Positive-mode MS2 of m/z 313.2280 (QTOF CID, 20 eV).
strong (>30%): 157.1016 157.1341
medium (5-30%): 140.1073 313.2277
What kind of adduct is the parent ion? [M+H]+
Empirical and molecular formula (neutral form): C20H28N2O
Q: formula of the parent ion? C20H29N2O+
Peak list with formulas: 157.1341 C8H17N2O+; 157.1016 C12H13+; 140.1073 C8H14NO+
Best-matching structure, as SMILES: CC(=O)NC1CCC(NC2CC3CCCc4cccc2c43)CC1
